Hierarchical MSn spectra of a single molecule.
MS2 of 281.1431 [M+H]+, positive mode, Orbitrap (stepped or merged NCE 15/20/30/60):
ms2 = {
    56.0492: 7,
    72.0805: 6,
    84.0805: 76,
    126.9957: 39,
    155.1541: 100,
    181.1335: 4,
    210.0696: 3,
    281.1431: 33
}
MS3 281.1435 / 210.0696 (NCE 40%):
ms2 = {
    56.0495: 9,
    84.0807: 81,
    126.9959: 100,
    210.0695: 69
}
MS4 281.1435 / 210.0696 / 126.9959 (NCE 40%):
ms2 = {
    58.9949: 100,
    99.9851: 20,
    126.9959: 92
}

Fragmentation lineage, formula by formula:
C13H21N4OS+, minus C4H9N gives C9H12N3OS+, minus C5H9N gives C4H3N2OS+
What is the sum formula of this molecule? C13H20N4OS. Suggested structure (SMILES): C1CCCN1CC1CCCN1C(=O)Nc1nccs1.
